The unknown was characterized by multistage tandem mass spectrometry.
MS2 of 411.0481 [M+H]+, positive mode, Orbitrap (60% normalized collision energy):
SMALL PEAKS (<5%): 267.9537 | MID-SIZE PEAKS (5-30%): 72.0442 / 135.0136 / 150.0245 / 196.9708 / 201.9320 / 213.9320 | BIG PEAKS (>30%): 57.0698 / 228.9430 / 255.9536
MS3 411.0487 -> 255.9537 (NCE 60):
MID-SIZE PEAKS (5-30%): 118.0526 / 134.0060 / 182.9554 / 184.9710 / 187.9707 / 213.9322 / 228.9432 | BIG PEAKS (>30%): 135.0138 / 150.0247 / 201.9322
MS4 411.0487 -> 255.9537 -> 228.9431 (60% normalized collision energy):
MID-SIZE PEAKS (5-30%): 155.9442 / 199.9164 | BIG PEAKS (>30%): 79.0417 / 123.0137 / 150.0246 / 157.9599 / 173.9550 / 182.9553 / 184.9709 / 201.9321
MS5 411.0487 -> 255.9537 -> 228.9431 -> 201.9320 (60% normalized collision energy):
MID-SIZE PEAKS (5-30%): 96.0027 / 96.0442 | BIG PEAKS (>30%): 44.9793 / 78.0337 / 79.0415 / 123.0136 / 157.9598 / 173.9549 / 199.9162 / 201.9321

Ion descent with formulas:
C16H20BrN4O2S+ -(C8H13NO2)-> C8H7BrN3S+ -(CHN)-> C7H6BrN2S+ -(CHN)-> C6H5BrNS+
Question: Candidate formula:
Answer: C16H19BrN4O2S
Question: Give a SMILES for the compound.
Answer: CC(C)(C)C(=O)NCCC(=O)Nc1nc(-c2ccc(Br)cn2)cs1
